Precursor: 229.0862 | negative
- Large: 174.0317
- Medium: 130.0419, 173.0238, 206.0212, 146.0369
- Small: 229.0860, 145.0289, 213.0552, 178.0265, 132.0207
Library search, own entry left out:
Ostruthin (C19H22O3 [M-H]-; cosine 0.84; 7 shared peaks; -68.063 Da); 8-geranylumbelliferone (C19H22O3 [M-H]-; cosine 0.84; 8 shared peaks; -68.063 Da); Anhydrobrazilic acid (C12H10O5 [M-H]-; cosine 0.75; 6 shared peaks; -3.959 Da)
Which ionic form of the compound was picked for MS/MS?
[M-H]-
Exact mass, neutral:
230.0943
Possible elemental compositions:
C9H15ClN4O (+0.2 ppm), C8H15N4O2P (+0.9 ppm), C14H14O3 (-3.6 ppm); 8 CHNOPSFCl formulas within 5 ppm
What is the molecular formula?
C14H14O3
Note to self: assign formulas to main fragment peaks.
174.0317 C10H6O3-; 173.0238 C10H5O3-; 146.0369 C9H6O2-; 145.0289 C9H5O2-; 130.0419 C9H6O-
Molecule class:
Hydroxycoumarins
Which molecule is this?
Demethylsuberosin
Proposed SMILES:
CC(C)=CCc1cc2ccc(=O)oc2cc1O
What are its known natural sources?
Angelica gigas, Brosimum rubescens, Citrus sulcata, among others
MS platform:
Orbitrap ID-X
Which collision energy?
NCE 45
